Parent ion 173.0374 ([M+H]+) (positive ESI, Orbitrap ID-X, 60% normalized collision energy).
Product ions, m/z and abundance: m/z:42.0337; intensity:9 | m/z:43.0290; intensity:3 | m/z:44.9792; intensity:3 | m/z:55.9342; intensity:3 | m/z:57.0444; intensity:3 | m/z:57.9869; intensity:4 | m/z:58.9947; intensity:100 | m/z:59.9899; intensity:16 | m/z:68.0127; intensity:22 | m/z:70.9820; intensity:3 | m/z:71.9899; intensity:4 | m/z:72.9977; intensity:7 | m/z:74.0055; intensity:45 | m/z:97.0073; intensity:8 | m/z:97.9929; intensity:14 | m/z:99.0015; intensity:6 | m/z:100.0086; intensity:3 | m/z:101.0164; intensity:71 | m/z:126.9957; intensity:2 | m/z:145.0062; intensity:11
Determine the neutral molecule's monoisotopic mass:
172.0306
Formula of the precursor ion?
C6H9N2O2S+
Write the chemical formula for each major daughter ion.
145.0062 C4H5N2O2S+; 101.0164 C3H5N2S+; 99.0015 C3H3N2S+; 97.9929 C3H2N2S+; 42.0337 C2H4N+
Composition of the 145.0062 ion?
C4H5N2O2S+
What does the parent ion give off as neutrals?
C2H4 (ethylene) to 145.0062, C3H6O2 (C3H6O2 (methyl acetate or propionic acid)) to 99.0015
Molecular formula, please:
C6H8N2O2S
Number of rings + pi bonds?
4
Contained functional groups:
carboxylic acid, aniline nitrogen, thiazole
Elucidated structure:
CCNc1ncc(C(=O)O)s1
